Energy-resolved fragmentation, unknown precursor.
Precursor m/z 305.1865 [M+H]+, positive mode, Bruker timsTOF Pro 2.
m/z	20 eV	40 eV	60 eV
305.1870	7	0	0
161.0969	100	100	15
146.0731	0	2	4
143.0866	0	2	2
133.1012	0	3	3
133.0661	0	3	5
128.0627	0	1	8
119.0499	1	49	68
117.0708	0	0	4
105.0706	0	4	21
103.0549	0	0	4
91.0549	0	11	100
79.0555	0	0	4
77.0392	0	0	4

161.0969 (C11H13O+) rules the low-energy spectrum, and 91.0549 (C7H7+) rules the high-energy one.
Write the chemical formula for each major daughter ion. 161.0969 C11H13O+; 119.0499 C8H7O+; 105.0706 C8H9+; 91.0549 C7H7+. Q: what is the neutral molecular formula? C17H24N2O3. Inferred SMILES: CC1OCCN(Cc2cccc3c2OC(C)(C)C3)C1C(N)=O.
